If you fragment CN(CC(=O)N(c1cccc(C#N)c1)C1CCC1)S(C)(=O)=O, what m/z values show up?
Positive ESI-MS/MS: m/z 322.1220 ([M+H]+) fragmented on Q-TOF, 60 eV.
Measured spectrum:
s, over 30%: [78.986 / 122.028 / 131.061]
m, 5 to 30%: [92.050 / 102.034 / 104.049 / 119.060 / 129.046 / 142.053 / 143.059 / 145.077 / 158.049]
